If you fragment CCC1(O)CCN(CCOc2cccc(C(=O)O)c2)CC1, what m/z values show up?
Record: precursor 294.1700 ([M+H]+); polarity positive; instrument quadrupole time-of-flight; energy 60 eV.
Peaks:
121.0289 | 2 = C7H5O2+
119.0495 | 2 = C8H7O+
110.0969 | 5 = C7H12N+
103.0548 | 3 = C8H7+
96.0815 | 21 = C6H10N+
91.0549 | 9 = C7H7+
82.0659 | 100 = C5H8N+
80.0504 | 9 = C5H6N+
77.0393 | 10 = C6H5+
68.0502 | 2 = C4H6N+
67.0427 | 3 = C4H5N+
CCS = 172.8
